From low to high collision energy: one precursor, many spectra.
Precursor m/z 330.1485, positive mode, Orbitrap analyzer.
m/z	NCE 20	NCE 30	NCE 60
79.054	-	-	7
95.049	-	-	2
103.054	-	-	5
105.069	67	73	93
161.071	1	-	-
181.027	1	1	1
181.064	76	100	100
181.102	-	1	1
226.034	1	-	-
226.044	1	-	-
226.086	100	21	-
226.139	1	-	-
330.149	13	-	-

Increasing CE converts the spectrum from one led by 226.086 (C14H12NO2+) to one led by 181.064 (C13H9O+).
{"adduct": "[M+H]+", "fragments": "226.086 C14H12NO2+; 181.064 C13H9O+; 105.069 C8H9+", "formula": "C22H19NO2", "smiles": "CC(NC(=O)C1c2ccccc2Oc2ccccc21)c1ccccc1"}
